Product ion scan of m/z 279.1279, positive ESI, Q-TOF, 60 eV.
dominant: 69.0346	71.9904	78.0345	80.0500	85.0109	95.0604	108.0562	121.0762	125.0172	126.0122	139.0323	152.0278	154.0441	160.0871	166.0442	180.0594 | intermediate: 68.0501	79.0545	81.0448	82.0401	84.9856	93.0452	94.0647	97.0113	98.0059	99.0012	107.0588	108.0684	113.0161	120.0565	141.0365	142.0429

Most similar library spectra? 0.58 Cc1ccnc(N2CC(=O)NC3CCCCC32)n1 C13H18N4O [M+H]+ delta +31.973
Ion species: [M+H]+
Predicted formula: C13H18N4OS
MS2 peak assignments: 166.0442 C7H8N3S+; 125.0172 C5H5N2S+; 108.0562 C5H6N3+
Top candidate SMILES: C=CCNC(=O)CSc1nnc(C2CC2)n1C1CC1
